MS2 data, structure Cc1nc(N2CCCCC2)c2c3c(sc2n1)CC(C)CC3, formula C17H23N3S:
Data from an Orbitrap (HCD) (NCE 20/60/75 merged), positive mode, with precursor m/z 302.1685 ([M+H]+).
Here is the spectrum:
163.032 5 C8H7N2S+
177.048 6 C9H9N2S+
205.079 5 C11H13N2S+
219.095 6 C12H15N2S+
244.090 7 C13H14N3S+
260.122 9 C14H18N3S+
302.168 100 C17H24N3S+
